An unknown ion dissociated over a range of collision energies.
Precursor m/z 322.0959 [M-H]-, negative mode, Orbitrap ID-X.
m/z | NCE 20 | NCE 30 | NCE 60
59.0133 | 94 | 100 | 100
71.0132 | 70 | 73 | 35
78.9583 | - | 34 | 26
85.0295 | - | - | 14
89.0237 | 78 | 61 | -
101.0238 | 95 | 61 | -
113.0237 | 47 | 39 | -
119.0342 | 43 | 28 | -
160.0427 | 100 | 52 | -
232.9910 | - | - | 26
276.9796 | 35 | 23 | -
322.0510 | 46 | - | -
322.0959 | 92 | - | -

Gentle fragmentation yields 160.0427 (C6H10NO2S-) as the main ion, while stronger fragmentation makes 59.0133 (C2H3O2-) the main ion.
What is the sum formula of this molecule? C12H21NO7S. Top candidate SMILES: CSC=CC(=O)NCCOC1OC(CO)C(O)C(O)C1O. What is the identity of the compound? Entadamide-a-beta-d-glucopyranoside.
